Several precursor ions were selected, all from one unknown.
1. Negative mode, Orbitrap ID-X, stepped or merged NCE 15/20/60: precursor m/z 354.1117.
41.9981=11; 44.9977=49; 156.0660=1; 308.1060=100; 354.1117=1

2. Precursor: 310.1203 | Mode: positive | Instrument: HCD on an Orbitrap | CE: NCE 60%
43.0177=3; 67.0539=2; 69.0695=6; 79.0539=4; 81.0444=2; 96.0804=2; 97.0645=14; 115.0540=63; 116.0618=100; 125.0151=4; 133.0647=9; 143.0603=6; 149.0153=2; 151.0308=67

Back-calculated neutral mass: 309.1135 from 354.1117 as [M+HCOO]-, 309.1130 from 310.1203 as [M+H]+.
Q: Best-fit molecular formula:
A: C16H20ClNO3
Q: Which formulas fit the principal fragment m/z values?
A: from the [M+HCOO]- precursor, 308.1060 C16H19ClNO3-, 41.9981 CNO-
Q: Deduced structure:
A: C1CC1(C(=O)NCC1(O)CCOCC1)c1ccc(Cl)cc1
